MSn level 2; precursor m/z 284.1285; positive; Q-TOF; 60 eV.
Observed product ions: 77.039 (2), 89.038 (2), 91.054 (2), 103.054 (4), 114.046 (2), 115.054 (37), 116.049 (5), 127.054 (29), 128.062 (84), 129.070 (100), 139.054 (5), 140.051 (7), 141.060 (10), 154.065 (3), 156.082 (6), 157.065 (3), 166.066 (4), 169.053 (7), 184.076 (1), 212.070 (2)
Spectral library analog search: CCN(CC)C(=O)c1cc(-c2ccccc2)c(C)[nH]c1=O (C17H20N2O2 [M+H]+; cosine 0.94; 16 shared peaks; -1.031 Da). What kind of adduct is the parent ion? [M+H]+. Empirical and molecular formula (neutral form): C17H17NO3. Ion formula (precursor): C17H18NO3+. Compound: but-3-en-1-yl 6-methyl-2-oxo-5-phenyl-1,2-dihydropyridine-3-carboxylate. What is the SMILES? c1c(-c2ccccc2)c(C)[nH]c(=O)c1C(=O)OCCC=C.
